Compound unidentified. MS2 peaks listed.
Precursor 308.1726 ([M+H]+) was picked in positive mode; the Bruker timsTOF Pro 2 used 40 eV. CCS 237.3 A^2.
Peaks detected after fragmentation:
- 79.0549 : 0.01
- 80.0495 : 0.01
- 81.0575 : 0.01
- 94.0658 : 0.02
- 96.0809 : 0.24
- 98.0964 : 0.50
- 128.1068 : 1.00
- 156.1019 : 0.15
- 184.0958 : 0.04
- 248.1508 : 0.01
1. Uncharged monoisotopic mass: 307.1644
2. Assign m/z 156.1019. C8H14NO2+
3. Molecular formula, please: C14H21N5O3
4. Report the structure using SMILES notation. COC1CCCCN(CC(=O)N2CCn3ncnc3C2)C1=O
5. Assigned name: 3-methoxy-1-(2-oxo-2-{5H,6H,7H,8H-[1,2,4]triazolo[1,5-a]pyrazin-7-yl}ethyl)azepan-2-one
